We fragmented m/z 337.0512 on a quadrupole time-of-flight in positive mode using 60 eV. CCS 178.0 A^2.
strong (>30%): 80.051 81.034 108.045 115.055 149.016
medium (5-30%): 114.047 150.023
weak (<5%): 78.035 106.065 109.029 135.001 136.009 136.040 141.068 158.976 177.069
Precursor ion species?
[M+H]+
Looking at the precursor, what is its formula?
C16H15Cl2N2O2+
Identify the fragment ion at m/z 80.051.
C5H6N+
Which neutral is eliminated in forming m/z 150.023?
C7H8ClN2O2
Suggest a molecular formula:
C16H14Cl2N2O2
Enter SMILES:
O=C(NC1(c2ccc(Cl)c(Cl)c2)CC1)c1ocnc1C1CC1
